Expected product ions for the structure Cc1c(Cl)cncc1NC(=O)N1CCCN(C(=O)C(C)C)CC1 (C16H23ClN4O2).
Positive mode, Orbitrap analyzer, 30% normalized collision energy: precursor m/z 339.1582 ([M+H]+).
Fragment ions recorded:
43.054 3
101.107 18
127.086 100
128.107 3
163.087 22
166.098 3
169.016 18
171.149 10
197.129 3
233.140 12
303.182 5
339.155 4
